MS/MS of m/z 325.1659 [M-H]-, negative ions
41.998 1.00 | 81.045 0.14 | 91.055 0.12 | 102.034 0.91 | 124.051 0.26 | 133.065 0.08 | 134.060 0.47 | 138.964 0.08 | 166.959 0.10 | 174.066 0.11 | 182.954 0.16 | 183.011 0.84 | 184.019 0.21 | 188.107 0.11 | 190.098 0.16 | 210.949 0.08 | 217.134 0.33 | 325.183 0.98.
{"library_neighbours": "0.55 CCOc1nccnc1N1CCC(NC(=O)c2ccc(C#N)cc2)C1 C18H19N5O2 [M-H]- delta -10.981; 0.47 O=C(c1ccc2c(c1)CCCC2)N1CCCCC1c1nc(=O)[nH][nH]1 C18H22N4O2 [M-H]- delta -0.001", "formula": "C18H22N4O2", "precursor_ion": "C18H21N4O2-", "fragments": "217.134 C13H17N2O-; 134.060 C8H8NO-; 124.051 C5H6N3O-; 102.034 C7H4N-; 41.998 CNO-", "groups": "amide, benzene ring, piperidine, pyrazole", "smiles": "Cc1cc(C(=O)N2CCC(NC(=O)c3ccccc3C)CC2)n[nH]1", "instrument": "Orbitrap ID-X", "collision_energy": "45% (normalized)"}
